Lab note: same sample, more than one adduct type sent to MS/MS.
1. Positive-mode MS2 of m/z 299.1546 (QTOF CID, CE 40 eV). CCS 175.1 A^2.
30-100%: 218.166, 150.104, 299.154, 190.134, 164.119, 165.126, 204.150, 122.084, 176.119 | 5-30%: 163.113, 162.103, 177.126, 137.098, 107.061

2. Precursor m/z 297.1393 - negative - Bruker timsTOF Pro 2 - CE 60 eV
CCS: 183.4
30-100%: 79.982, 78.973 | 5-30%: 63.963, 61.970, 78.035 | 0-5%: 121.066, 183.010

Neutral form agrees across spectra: 298.1473 from 299.1546 as [M+H]+; 298.1466 from 297.1393 as [M-H]-.
Formula	C13H22N4O2S
Fragments	from the [M-H]- precursor, 79.982 H2NO2S-, 78.973 HNO2S-, 78.035 C5H4N-, 63.963 O2S-, 61.970 NOS-
Smiles	CCc1cc(N2CCC(CS(N)(=O)=O)CC2)nc(C)n1
